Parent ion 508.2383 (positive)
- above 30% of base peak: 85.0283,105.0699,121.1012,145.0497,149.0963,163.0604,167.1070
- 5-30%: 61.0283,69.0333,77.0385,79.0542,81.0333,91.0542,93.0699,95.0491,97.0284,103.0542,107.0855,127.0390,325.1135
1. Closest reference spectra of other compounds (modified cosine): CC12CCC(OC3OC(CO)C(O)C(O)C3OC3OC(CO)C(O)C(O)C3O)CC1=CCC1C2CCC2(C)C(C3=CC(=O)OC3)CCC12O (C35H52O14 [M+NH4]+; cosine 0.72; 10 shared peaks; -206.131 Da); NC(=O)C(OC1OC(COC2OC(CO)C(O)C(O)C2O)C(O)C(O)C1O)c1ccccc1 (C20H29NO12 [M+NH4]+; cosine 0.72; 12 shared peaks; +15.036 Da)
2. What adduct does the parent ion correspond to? [M+NH4]+
3. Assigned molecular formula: C22H34O12
4. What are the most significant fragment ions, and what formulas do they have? 149.0963 C10H13O+, 145.0497 C6H9O4+, 85.0283 C4H5O2+
5. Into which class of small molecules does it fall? Organooxygen compounds / Carbohydrates and carbohydrate conjugates
6. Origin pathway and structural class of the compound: Terpenoids / Monoterpenoids
7. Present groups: ester; alcohol; glycoside
8. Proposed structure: CC1=C(C(=O)OC2OC(COC3OC(CO)C(O)C(O)C3O)C(O)C(O)C2O)C(C)(C)CC=C1
9. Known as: jasminoside R
10. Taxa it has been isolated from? Gardenia jasminoides
11. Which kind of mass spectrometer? Orbitrap ID-X, MSn scans merged into one pseudo-MS2
12. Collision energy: NCE 15/20/40/60 merged
